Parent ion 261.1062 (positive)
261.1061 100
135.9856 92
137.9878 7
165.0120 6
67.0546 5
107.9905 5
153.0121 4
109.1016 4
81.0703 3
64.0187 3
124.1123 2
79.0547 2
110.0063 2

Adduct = [M+H]+
Formula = C14H16N2OS
Smiles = N#Cc1ccsc1C(=O)N1CC2CCCCC2C1
Instrument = Bruker timsTOF Pro 2
Collision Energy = 20/40/60 eV combined
Ccs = 158.5
